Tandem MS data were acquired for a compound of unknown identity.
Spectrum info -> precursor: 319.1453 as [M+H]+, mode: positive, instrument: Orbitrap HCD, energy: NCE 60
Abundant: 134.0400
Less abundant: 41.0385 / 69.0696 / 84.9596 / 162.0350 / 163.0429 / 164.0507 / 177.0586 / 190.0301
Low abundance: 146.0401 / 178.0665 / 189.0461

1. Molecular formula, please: C17H19FN2O3
2. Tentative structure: CCC1(C)COCCN1C(=O)c1cc(=O)[nH]c2ccc(F)cc12
